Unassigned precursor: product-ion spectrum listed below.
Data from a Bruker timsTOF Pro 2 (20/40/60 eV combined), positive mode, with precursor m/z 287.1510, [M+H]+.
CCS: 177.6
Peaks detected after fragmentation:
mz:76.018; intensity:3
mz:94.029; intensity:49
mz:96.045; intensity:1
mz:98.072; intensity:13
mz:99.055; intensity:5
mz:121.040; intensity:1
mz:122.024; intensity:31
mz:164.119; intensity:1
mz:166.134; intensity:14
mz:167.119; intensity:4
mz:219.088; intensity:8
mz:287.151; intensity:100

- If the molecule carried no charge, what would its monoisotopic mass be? 286.1430
- Give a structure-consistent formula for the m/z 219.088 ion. C10H11N4O2+
- What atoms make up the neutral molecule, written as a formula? C15H18N4O2
- Unsaturation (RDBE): 9
- Write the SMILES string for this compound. Oc1cncc(C(=O)Nc2cc(C3CCCC3)nn2C)c1
